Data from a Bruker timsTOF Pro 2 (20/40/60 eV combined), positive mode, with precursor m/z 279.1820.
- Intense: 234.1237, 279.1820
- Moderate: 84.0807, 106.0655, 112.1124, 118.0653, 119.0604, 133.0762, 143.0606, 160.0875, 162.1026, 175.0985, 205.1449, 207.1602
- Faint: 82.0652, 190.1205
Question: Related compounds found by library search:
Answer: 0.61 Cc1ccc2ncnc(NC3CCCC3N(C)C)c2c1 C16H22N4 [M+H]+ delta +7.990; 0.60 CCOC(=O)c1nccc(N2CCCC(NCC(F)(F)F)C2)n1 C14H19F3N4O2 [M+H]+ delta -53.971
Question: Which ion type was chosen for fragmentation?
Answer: [M+H]+
Question: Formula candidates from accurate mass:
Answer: C14H22N4O2 (+1.6 ppm), C14H30OS2 (+3.3 ppm), C9H23ClN8 (+4.7 ppm), C13H26O6 (+6.4 ppm); 7 CHNOPSFCl formulas within 10 ppm
Question: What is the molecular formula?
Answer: C14H22N4O2
Question: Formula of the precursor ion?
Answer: C14H23N4O2+
Question: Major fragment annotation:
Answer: 234.1237 C12H16N3O2+, 162.1026 C9H12N3+, 160.0875 C9H10N3+
Question: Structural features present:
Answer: ester; tertiary amine; pyrrolidine; pyrimidine
Question: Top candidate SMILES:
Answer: n1ccc(N2CCC(C)(N(C)C)C2)nc1C(=O)OCC
Question: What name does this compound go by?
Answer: ethyl 4-[3-(dimethylamino)-3-methylpyrrolidin-1-yl]pyrimidine-2-carboxylate
